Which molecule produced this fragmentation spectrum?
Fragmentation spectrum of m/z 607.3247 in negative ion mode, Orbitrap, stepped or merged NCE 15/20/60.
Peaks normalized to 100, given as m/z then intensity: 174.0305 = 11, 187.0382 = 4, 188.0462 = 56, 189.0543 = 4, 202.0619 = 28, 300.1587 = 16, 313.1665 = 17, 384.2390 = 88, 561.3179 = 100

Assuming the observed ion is [M+HCOO]-, M is 607.3247 - 44.9982 = 562.3265 Da.
123 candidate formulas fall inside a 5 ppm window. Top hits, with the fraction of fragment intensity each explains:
C29H44F2N6OS -0.1 ppm, 100%
C31H42N6O4 -0.5 ppm, 100%
C28H46ClF3N4O2 +0.6 ppm, 100%
C26H43ClN10O2 +1.1 ppm, 100%
C25H43N10O3P +1.4 ppm, 100%
Tied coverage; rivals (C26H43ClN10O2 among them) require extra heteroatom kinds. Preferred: C31H42N6O4, -0.5 ppm, RDBE 14.
Peak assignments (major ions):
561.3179 C31H41N6O4-, loss of formic acid from the adduct (CH2O2)
313.1665 C17H21N4O2-, loss of C15H22N2O4
202.0619 C10H8N3O2-, loss of C22H35N3O4
189.0543 C9H7N3O2-, loss of C23H36N3O4
188.0462 C9H6N3O2-, loss of C23H37N3O4
Candidate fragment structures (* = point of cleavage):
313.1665 *N(*)c1ncnc2cc(OCCCN3CCCCC3)c(OC)cc12
The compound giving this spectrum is Tandutinib, C31H42N6O4, SMILES COc1cc2c(N3CCN(C(=O)Nc4ccc(OC(C)C)cc4)CC3)ncnc2cc1OCCCN1CCCCC1.
